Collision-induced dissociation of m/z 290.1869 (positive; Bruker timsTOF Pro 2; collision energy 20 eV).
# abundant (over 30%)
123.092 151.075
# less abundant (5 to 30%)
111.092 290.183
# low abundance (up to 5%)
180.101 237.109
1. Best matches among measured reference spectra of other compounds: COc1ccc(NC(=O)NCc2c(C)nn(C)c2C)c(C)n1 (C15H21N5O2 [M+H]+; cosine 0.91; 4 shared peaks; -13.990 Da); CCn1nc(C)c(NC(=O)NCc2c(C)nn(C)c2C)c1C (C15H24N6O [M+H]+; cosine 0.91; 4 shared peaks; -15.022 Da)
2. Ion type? [M+H]+
3. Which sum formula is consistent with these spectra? C16H23N3O2
4. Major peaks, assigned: 151.075 C9H11O2+; 123.092 C7H11N2+; 111.092 C6H11N2+
5. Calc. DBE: 7
6. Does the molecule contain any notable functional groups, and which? methoxy; secondary amine; benzene ring; pyrazole
7. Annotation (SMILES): COc1ccc(OC)c(CNCc2c(C)nn(C)c2C)c1
